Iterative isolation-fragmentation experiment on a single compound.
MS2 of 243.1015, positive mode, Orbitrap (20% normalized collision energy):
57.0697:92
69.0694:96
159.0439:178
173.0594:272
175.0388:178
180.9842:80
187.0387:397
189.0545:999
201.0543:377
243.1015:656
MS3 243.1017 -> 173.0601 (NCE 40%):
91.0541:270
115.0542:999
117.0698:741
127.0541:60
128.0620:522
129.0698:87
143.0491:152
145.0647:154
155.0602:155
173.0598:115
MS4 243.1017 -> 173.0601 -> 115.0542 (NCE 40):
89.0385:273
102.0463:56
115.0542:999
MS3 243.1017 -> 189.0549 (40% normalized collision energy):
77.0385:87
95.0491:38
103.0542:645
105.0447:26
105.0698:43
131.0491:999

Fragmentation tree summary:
C15H15O3+ -(C4H6O)-> C11H9O2+ -(C2H2O2)-> C9H7+
C15H15O3+ -(C4H6)-> C11H9O3+
1. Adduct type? [M+H-2H2O]+
2. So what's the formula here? C15H18O5
3. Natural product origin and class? Shikimates and Phenylpropanoids > Coumarins
4. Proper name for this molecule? Meranzin
5. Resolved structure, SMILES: COc1ccc2ccc(=O)oc2c1CC(O)C(C)(C)O
